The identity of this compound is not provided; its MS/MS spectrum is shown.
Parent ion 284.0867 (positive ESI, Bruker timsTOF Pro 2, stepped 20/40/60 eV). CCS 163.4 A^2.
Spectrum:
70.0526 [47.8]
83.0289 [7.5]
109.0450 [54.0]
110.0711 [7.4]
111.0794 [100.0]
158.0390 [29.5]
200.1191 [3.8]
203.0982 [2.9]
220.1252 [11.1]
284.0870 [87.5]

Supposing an [M+H]+ ion, M works out to 284.0867 - 1.0073 = 283.0794 Da.
formula_candidates=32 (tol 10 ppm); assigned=C12H14FN3O2S; error=+1.2 ppm; rdbe=7
Key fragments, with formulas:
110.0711 C5H8N3+, loss of C7H7FO2S
109.0450 C7H6F+, loss of C5H9N3O2S; fluorobenzyl
Likely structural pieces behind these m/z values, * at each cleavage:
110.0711 *Nc1c(C)n[nH]c1C
109.0450 *Cc1ccc(F)cc1
The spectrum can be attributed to N-(3,5-dimethyl-1H-pyrazol-4-yl)-1-(4-fluorophenyl)methanesulfonamide, C12H14FN3O2S, c1cc(CS(=O)(=O)Nc2c(C)n[nH]c2C)ccc1F.
